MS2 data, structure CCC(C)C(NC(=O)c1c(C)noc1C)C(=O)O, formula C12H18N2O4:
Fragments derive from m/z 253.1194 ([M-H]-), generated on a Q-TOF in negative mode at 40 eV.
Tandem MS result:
{"moz": [152.061, 151.052, 123.020, 110.025, 98.062, 96.046, 83.014, 82.030, 81.022, 80.050, 69.035, 65.999], "y": [7, 33, 8, 43, 82, 100, 46, 71, 8, 19, 19, 25]}
Ion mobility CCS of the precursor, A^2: 160.5
